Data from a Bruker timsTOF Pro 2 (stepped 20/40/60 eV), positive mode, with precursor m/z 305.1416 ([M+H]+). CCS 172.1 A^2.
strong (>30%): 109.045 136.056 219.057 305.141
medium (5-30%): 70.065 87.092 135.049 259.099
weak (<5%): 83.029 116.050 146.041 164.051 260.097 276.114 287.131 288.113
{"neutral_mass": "304.1336", "precursor_ion": "C15H18FN4O2+", "fragments": "259.099 C13H12FN4O+, 219.057 C11H8FN2O2+, 109.045 C7H6F+, 87.092 C4H11N2+, 70.065 C4H8N+", "diagnostic_ions": "109.045 = fluorobenzyl, 70.065 = pyrrolinium (proline/pyrrolidine immonium)", "formula": "C15H17FN4O2", "rdbe": "9", "groups": "amide, phenol, primary amine, benzene ring, pyrrolidine, pyrazole, aryl fluoride", "smiles": "Cc1cc(F)ccc1-n1cc(O)c(C(=O)N2CCC(N)C2)n1"}
